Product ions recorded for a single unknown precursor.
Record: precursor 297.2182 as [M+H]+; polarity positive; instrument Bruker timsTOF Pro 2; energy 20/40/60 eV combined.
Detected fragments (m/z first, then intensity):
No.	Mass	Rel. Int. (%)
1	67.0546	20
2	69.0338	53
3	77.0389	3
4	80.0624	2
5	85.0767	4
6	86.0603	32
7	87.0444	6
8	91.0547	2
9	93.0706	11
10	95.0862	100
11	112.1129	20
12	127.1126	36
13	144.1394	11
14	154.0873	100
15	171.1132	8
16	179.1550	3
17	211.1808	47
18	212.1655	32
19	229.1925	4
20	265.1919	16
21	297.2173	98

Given [M+H]+, one obtains M = 297.2182 - 1.0073 = 296.2109 Da.
11 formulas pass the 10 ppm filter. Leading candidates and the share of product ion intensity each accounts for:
C9H28N8OS +0.8 ppm, 51%
C16H28N2O3 +3.1 ppm, 100%
C14H25FN6 -5.2 ppm, 42%
C10H29N6O2P +6.6 ppm, 42%
C9H25FN8O2 +8.3 ppm, 41%
Unlike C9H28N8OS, C16H28N2O3 can explain m/z 211.1808, namely as C12H23N2O+.
Fragment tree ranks C16H28N2O3 first (+3.1 ppm, RDBE 4).
Proposed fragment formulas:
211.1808 C12H23N2O+, loss of C4H6O2
154.0873 C8H12NO2+, loss of C8H17NO
127.1126 C8H15O+, loss of C8H14N2O2
95.0862 C7H11+, loss of C9H18N2O3
69.0338 C4H5O+, loss of C12H24N2O2
Hence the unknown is COC1(C)CC(NC(=O)CCCNC(=O)C2CC2)C1(C)C, corresponding to C16H28N2O3.
